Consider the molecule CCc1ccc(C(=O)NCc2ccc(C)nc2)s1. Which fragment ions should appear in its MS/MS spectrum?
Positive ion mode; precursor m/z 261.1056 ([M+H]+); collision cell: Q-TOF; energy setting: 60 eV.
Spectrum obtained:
Medium, 5-30% at m/z 67.0545; 69.9872; 78.0338; 79.0541; 92.0498; 93.0576; 94.0654; 94.9949; 111.0268; 121.0763.
Large, above 30% of base peak at m/z 77.0387; 96.0029; 106.0653; 107.0728; 123.9981; 139.0216.
CCS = 166.0
